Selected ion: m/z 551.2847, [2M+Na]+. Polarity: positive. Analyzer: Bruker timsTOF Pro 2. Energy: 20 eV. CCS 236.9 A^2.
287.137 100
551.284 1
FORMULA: C14H20N2O3
FRAGMENTS: 287.137 C14H20N2NaO3+
